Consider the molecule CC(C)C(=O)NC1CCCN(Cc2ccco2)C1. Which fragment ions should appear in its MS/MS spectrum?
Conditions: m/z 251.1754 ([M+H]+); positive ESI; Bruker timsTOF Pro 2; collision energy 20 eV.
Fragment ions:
251.176/100 (C14H23N2O2+)
181.135/2 (C10H17N2O+)
171.150/2 (C9H19N2O+)
169.134/6 (C9H17N2O+)
164.108/20 (C10H14NO+)
154.123/3 (C9H16NO+)
146.097/2 (C10H12N+)
81.034/70 (C5H5O+)
